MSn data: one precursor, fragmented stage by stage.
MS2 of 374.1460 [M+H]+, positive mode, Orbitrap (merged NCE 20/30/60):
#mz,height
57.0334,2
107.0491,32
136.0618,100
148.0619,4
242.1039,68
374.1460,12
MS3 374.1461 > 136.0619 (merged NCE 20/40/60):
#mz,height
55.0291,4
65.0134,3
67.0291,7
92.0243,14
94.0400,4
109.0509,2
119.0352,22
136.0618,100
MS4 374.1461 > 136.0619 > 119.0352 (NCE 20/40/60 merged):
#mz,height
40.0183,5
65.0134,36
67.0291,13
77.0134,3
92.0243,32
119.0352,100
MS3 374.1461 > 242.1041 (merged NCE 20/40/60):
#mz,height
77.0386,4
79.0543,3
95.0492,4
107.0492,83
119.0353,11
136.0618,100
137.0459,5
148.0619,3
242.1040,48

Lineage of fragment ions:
C17H20N5O5+ -(C12H14O5)-> C5H6N5+ -(H3N)-> C5H3N4+
C17H20N5O5+ -(C5H8O4)-> C12H12N5O+
Q: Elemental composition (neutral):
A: C17H19N5O5
Q: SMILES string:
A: OCC1OC(n2cnc3c(NCc4ccc(O)cc4)ncnc32)C(O)C1O
Q: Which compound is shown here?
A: N6-(4-Hydroxybenzyl)-adenosine
Q: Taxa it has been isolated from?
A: Solanum lycopersicum, Gastrodia elata
